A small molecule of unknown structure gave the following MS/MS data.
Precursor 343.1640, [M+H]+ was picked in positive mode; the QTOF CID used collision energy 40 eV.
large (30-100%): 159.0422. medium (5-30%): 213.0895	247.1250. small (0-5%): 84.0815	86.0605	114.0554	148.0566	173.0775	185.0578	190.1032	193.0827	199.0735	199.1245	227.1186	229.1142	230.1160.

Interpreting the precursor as [M+H]+ gives M = 343.1640 - 1.0073, i.e. 342.1567 Da.
formula_candidates=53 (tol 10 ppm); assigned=C17H21F3N2O2; error=+3.5 ppm; rdbe=7
Peak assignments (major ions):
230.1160 C12H15F3N+, loss of C5H7NO2
213.0895 C12H12F3+, loss of C5H10N2O2
185.0578 C10H8F3+, loss of C7H14N2O2
159.0422 C8H6F3+, loss of C9H16N2O2
86.0605 C4H8NO+, loss of C13H14F3NO
Substructures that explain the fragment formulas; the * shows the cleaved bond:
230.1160 *NCC1(c2cccc(C(F)(F)F)c2)CCC1
213.0895 *CC1(c2cccc(C(F)(F)F)c2)CCC1
86.0605 *CNC(=O)CC
In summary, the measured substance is CCC(=O)NCC(=O)NCC1(c2cccc(C(F)(F)F)c2)CCC1, of composition C17H21F3N2O2.
